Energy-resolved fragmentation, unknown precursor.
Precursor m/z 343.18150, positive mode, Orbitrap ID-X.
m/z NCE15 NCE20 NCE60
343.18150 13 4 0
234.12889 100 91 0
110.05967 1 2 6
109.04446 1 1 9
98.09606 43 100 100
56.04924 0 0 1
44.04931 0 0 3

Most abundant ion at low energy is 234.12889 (C14H17FNO+); at high energy it is 98.09606 (C6H12N+).
{"adduct": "[M+H]+", "fragments": "234.12889 C14H17FNO+; 98.09606 C6H12N+", "formula": "C20H23FN2O2", "smiles": "N1(C(=O)Cc2ccc(F)cc2)CCC(COc2ncccc2C)CC1"}
